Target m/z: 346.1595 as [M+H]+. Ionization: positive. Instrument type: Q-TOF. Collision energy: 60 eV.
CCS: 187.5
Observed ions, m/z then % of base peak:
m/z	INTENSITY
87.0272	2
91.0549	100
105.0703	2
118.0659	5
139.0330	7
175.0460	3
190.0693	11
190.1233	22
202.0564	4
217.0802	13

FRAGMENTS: 217.0802 C12H13N2S+, 202.0564 C11H10N2S+, 190.1233 C12H16NO+, 139.0330 C6H7N2S+, 118.0659 C8H8N+, 91.0549 C7H7+
FORMULA: C18H23N3O2S
SMILES: CCc1cnc(NC(=O)C(c2ccccc2)N2CCC(O)CC2)s1
NAME: N-(5-ethyl-1,3-thiazol-2-yl)-2-(4-hydroxypiperidin-1-yl)-2-phenylacetamide
